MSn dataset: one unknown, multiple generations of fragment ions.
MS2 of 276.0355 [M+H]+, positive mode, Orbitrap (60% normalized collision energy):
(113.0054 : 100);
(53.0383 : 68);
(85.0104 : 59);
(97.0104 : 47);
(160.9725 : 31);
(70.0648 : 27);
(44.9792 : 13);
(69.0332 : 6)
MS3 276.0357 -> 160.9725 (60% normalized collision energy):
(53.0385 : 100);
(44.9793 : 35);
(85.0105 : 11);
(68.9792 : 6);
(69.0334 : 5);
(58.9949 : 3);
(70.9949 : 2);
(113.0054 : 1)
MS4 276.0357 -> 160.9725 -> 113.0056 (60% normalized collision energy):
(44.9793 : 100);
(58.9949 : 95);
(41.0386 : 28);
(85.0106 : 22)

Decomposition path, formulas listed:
C10H14NO4S2+ -(C5H9NO2)-> C5H5O2S2+ -(OS)-> C5H5OS+
1. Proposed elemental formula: C10H13NO4S2
2. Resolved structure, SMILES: Cc1ccc(S(=O)(=O)N2CCCC2C(=O)O)s1
